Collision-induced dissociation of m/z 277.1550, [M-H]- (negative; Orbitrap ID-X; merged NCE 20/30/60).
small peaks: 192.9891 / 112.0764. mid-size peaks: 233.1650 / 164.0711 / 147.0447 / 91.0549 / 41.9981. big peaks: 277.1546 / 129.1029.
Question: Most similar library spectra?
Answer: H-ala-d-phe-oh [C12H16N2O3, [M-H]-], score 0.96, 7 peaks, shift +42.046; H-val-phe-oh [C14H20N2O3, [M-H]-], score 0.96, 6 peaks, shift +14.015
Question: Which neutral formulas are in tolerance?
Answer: C10H23ClN6O (+0.3 ppm), C13H24F2N2S (-2.0 ppm), C15H22N2O3 (-2.8 ppm), C8H19FN8O2 (+2.8 ppm), C15H25ClF2 (+3.6 ppm); 6 CHNOPSFCl formulas within 5 ppm
Question: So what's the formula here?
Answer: C15H22N2O3
Question: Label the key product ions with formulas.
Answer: 164.0711 C9H10NO2-; 147.0447 C9H7O2-; 129.1029 C6H13N2O-
Question: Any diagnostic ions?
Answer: 41.9981 = cyanate
Question: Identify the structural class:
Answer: Organic acids and derivatives > Carboxylic acids and derivatives > Amino acids, peptides, and analogues
Question: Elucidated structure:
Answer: CC(C)CC(N)C(=O)NC(Cc1ccccc1)C(=O)O
Question: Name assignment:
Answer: H-leu-phe-oh
